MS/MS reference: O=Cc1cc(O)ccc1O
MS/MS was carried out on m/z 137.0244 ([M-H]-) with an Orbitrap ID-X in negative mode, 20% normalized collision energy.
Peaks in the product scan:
**above 30% of base peak** 108.021 [C6H4O2-],109.029 [C6H5O2-],137.024 [C7H5O3-]
**below 5%** 81.034 [C5H5O-]
